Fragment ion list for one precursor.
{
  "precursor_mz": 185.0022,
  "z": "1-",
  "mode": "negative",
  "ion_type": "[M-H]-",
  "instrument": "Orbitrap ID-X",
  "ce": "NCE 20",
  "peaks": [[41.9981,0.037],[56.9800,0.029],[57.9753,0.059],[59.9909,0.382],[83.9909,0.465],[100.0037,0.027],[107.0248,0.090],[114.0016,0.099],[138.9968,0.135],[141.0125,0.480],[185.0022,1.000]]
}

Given [M-H]-, one obtains M = 185.0022 + 1.0073 = 186.0095 Da.
Candidates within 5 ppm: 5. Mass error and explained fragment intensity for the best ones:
C5H8ClFO4 -0.2 ppm, 34%
C4H8FO5P +0.7 ppm, 0%
C9H2F4 +1.1 ppm, 0%
C4H8F2N2S2 -1.2 ppm, 53%
C6H6N2O3S -2.3 ppm, 100%
Unlike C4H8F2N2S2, C6H6N2O3S can explain m/z 141.0125, namely as C5H5N2OS-.
C6H6N2O3S explains the most fragment signal, so it is taken as the formula (-2.3 ppm, 5 rings plus double bonds).
Going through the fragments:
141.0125 C5H5N2OS-, loss of carbon dioxide (CO2)
138.9968 C5H3N2OS-, loss of formic acid (or H2O + CO) (CH2O2)
114.0016 C4H4NOS-, loss of C2HNO2
83.9909 C3H2NS-, loss of C3H3NO3
41.9981 CNO-, loss of C5H5NO2S; cyanate
Product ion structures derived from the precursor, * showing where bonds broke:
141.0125 *CNC(=O)c1cscn1
138.9968 *CNC(=O)c1cscn1
114.0016 *C(=O)c1cscn1
83.9909 *c1cscn1
Compound: 2-(1,3-thiazol-4-ylformamido)acetic acid. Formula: C6H6N2O3S. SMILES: O=C(O)CNC(=O)c1cscn1.
